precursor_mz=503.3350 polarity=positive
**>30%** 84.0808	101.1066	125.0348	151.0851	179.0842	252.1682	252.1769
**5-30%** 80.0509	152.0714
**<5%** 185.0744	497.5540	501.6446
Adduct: [2M+H]+
Formula: C13H21N3O2
Fragments: 151.0851 C8H11N2O+, 125.0348 C5H5N2O2+, 101.1066 C5H13N2+
Rdbe: 5
Groups: amide; primary amine; pyrrolidine
Smiles: CCC(C)c1cc(C(=O)N2CCC(CN)C2)on1
Name: 1-{1-[3-(butan-2-yl)-1,2-oxazole-5-carbonyl]pyrrolidin-3-yl}methanamine
Instrument: Bruker timsTOF Pro 2
Collision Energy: 60 eV
Ccs: 226.6
